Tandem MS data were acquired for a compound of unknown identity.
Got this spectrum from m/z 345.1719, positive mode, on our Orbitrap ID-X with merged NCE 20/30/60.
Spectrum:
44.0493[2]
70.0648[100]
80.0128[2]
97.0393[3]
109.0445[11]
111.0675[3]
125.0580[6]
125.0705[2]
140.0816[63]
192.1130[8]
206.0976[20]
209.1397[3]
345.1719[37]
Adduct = [M+H]+
Neutral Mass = 344.1649
Precursor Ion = C18H22FN4O2+
Formula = C18H21FN4O2
Smiles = CN(C)c1ccc(OC2CCN(C(=O)Cc3ccc(F)cc3)C2)nn1
